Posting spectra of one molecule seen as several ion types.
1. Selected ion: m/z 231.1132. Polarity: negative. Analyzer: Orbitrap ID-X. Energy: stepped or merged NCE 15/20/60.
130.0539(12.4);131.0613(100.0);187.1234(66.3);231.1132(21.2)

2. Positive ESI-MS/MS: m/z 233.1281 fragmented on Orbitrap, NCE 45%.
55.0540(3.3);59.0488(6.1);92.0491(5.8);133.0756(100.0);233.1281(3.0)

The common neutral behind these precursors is 232.1205 from 231.1132 as [M-H]-, 232.1208 from 233.1281 as [M+H]+.
formula: C13H16N2O2
fragments: from the [M+H]+ precursor, 133.0756 C8H9N2+, 59.0488 C3H7O+, 55.0540 C4H7+
smiles: Cc1nc2ccccc2n1C(C(=O)O)C(C)C
